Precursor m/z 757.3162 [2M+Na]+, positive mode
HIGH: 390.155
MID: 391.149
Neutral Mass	367.1644
Formula	C19H21N5O3
Smiles	CC(=O)NC1CN(C(=O)c2cc(-c3ccco3)nc3c2cnn3C(C)C)C1
Instrument	Bruker timsTOF Pro 2
Collision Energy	20/40/60 eV combined
Ccs	269.1
